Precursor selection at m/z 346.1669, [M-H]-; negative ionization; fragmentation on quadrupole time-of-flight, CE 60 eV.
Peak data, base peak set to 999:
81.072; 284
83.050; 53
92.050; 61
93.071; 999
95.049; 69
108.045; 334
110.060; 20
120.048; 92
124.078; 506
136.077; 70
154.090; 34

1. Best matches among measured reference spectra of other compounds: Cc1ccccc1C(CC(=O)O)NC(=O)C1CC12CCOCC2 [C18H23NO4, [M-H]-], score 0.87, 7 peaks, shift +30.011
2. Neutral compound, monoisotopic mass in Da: 347.1733
3. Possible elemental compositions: C12H25N7O3S (+0.6 ppm), C19H25NO5 (+2.6 ppm), C12H28ClF2N5S (+5.7 ppm); 38 CHNOPSFCl formulas within 10 ppm
4. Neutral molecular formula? C19H25NO5
5. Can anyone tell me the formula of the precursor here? C19H24NO5-
6. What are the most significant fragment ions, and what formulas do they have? 124.078 C7H10NO-; 120.048 C7H6NO-; 93.071 C7H9-; 83.050 C5H7O-; 81.072 C6H9-
7. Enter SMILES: COc1cccc(C(C)(CC(=O)O)NC(=O)C2CC23CCOCC3)c1
